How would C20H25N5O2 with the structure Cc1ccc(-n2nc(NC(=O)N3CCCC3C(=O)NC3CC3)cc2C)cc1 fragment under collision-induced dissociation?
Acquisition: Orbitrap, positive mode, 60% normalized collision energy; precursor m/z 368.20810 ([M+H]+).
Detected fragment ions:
-----
"69.00813","4";
"70.06490","100";
"118.06510","2";
"130.06512","3";
"131.07279","22";
"144.08057","18";
"145.07586","50";
"146.08376","2";
"146.09627","18";
"147.09153","14";
"151.08629","7";
"155.11752","2";
"156.06802","6";
"159.04146","4";
"159.09162","4";
"169.07605","3";
"171.09172","15";
"172.08706","2";
"174.06616","20";
"214.09762","65"
-----
